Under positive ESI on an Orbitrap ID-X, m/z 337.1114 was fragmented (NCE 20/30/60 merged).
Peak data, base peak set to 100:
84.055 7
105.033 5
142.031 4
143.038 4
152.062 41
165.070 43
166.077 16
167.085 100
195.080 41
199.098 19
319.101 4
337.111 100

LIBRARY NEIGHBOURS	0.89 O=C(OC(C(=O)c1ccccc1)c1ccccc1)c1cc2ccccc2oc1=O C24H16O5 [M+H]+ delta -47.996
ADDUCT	[M+H]+
NEUTRAL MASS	336.1045
CANDIDATE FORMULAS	C12H23F3O3S2 (+0.2 ppm), C18H16N4OS (-1.1 ppm), C18H22ClO2P (-1.4 ppm), C13H19F2N2O4P (-2.8 ppm); 38 CHNOPSFCl formulas within 5 ppm
FORMULA	C18H16N4OS
FRAGMENTS	195.080 C14H11O+, 167.085 C13H11+, 165.070 C13H9+
SMILES	Nc1cc(N)nc(SC(C(=O)c2ccccc2)c2ccccc2)n1
NAME	2-[(4,6-diaminopyrimidin-2-yl)sulfanyl]-1,2-diphenylethanone
